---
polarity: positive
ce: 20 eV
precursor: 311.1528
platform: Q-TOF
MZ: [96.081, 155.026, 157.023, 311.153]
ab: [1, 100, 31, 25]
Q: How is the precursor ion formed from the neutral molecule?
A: [M+H]+
Q: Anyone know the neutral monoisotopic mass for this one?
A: 310.1448
Q: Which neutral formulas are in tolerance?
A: C16H23ClN2O2 (+2.3 ppm), C14H28ClO3P (-3.0 ppm), C8H20FN8O2P (+7.9 ppm), C19H19FN2O (-8.4 ppm), C11H21ClF2N6 (-9.4 ppm); 31 CHNOPSFCl formulas within 10 ppm
Q: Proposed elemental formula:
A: C16H23ClN2O2
Q: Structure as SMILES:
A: COc1ccc(CN2CCCC(CNC(C)=O)C2)cc1Cl
